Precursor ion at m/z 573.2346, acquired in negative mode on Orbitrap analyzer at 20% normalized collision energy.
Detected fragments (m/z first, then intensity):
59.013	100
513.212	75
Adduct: [M-H]-
Candidate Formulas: C30H38O11 (+0.8 ppm), C27H35F5N4O2S (+3.1 ppm), C19H37F2N8O8P (-3.7 ppm), C34H33F3N2O3 (-4.3 ppm); 259 CHNOPSFCl formulas within 5 ppm
Formula: C30H38O11
Fragments: 513.212 C28H33O9-, 59.013 C2H3O2-
Smiles: CC(=O)OC1CC(O)C23COC(O)C1(C)C2CC(O)C1(C)C2C(=O)CC(c4ccoc4)C2(C)C(OC(C)=O)C(=O)C13
Name: Isochuanliansu
Main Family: Meliaceae
